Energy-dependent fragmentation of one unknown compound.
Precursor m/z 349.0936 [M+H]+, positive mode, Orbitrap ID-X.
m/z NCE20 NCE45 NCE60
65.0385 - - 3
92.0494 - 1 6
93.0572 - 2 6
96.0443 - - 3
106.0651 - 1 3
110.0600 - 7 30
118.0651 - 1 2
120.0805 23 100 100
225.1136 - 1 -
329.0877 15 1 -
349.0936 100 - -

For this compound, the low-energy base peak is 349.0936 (C13H16F3N4O2S+) and the high-energy base peak is 120.0805 (C8H10N+).
1. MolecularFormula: C13H15F3N4O2S
2. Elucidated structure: Cn1nc(C(F)(F)F)cc1S(=O)(=O)NCCCc1ccccn1
